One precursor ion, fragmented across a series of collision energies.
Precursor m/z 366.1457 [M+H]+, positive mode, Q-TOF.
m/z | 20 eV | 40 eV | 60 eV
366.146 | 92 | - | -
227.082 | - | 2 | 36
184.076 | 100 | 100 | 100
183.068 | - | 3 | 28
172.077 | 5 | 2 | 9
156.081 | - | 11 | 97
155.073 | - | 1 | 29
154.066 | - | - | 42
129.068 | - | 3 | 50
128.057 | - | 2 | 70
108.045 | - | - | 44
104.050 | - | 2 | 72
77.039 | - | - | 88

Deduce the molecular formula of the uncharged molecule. C20H19N3O4. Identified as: 5-(oxolan-2-yl)-N-[(6-phenoxypyridin-3-yl)methyl]-1,3-oxazole-4-carboxamide. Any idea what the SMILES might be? O1CCCC1c1ocnc1C(=O)NCc1ccc(Oc2ccccc2)nc1.
